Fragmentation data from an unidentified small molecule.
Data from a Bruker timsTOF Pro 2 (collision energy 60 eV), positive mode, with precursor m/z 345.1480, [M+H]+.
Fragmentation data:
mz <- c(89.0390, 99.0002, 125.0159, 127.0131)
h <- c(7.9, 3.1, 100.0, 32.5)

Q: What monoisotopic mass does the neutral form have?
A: 344.1404
Q: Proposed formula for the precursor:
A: C18H22ClN4O+
Q: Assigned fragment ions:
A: 125.0159 C7H6Cl+; 89.0390 C7H5+
Q: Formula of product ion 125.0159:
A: C7H6Cl+
Q: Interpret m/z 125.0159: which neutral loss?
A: C11H16N4O
Q: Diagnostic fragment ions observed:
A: 125.0159 = chlorobenzyl
Q: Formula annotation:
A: C18H21ClN4O
Q: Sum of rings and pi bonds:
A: 10
Q: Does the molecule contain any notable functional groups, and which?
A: amide; tertiary amine; benzene ring; piperazine; pyrazole; aryl chloride
Q: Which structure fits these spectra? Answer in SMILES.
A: O=C(c1cnn(Cc2ccccc2Cl)c1)N1CCN(C2CC2)CC1
